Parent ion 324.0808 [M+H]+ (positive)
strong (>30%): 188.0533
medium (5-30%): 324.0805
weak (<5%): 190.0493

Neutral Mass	323.0728
Formula	C17H13N3O2S
Precursor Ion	C17H14N3O2S+
Groups	benzene ring, pyridine, thiazole
Smiles	O=c1oc2cccnc2n1Cc1csc(Cc2ccccc2)n1
Name	3-[(2-benzyl-1,3-thiazol-4-yl)methyl]-2H,3H-[1,3]oxazolo[4,5-b]pyridin-2-one
Instrument	Bruker timsTOF Pro 2
Collision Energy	20 eV
Ccs	168.9
